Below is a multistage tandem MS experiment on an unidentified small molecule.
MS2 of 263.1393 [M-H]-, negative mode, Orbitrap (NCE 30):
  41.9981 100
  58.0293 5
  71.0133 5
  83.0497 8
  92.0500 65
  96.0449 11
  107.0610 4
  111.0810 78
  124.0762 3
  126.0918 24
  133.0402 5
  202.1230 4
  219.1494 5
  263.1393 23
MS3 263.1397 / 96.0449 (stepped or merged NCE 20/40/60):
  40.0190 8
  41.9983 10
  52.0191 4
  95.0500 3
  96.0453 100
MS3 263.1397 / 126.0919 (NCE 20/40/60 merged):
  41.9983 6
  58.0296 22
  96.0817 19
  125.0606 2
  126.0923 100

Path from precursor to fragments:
C14H19N2O3-, minus C9H13NO2 gives C5H6NO-
C14H19N2O3-, minus C7H7NO2 gives C7H12NO-
Based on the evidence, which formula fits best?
C14H20N2O3
Chemical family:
Benzene and substituted derivatives
In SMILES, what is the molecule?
c1cccc(NC(=O)CCCCCCC(=O)NO)c1
Chemical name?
Vorinostat
Found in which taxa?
Humicola fuscoatra
